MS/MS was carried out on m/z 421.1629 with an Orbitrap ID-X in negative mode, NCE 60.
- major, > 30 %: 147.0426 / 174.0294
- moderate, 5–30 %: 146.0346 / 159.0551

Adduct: [M+HCOO]-
Candidate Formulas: C20H20N6O2 (-0.2 ppm), C13H30Cl2N4O4 (+0.8 ppm), C14H31Cl2FN4S (+4.4 ppm); 49 CHNOPSFCl formulas within 5 ppm
Formula: C20H20N6O2
Smiles: COc1ccc(NC(=O)CCCc2c[nH]c3ccccc23)cc1-n1cnnn1
